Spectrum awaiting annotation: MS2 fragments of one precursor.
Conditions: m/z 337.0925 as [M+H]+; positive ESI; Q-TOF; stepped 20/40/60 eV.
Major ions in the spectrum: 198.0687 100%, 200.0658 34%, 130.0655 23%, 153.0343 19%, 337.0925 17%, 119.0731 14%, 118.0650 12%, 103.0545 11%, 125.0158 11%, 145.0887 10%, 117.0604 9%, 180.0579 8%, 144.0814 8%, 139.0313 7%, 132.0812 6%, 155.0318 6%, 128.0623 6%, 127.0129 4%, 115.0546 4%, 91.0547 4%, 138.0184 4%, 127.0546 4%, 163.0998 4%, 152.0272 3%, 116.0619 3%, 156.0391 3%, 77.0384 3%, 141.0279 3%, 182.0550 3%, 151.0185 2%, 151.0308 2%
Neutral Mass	336.0852
Fragments	180.0579 C10H11ClN+, 145.0887 C10H11N+, 132.0812 C9H10N+, 130.0655 C9H8N+, 128.0623 C10H8+, 119.0731 C8H9N+, 118.0650 C8H8N+, 103.0545 C8H7+
Diagnostic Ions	91.0547 = benzyl/tropylium
Formula	C14H16ClF3N2O2
Groups	urea, benzene ring, morpholine, trifluoromethyl, aryl chloride
Smiles	CC(NC(=O)N1CCOC(c2ccc(Cl)cc2)C1)C(F)(F)F
